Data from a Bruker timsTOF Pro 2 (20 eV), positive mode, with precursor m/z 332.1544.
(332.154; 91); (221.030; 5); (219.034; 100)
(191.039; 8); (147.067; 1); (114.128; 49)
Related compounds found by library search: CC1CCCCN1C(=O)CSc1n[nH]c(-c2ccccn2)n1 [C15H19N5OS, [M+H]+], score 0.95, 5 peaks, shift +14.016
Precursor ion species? [M+H]+
Q: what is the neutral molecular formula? C16H21N5OS
Notes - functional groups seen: amide; thioether; pyridine; piperidine
Structural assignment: CC1CCCC(C)N1C(=O)CSc1n[nH]c(-c2ccccn2)n1
